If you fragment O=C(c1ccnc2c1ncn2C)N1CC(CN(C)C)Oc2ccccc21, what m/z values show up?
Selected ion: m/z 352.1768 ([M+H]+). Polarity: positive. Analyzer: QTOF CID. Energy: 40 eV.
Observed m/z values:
strong (>30%): 132.0559 [C7H6N3+] 160.0508 [C8H6N3O+]
medium (5-30%): 102.0916 [C5H12NO+]
weak (<5%): 84.0816 [C5H10N+] 150.0667 162.0655 [C8H8N3O+] 178.0622 307.1211 [C17H15N4O2+]
CCS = 174.5
